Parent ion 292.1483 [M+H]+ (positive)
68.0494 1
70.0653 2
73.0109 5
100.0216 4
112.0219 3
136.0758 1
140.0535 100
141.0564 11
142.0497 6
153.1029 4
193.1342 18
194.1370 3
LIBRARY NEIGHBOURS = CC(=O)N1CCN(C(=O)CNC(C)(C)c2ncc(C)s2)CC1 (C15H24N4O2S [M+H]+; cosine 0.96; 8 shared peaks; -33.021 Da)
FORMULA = C15H21N3OS
PRECURSOR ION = C15H22N3OS+
SMILES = Cc1csc(C(C)(C)NCc2noc3c2CCCC3)n1
INSTRUMENT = Bruker timsTOF Pro 2
COLLISION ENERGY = stepped 20/40/60 eV
CCS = 167.1
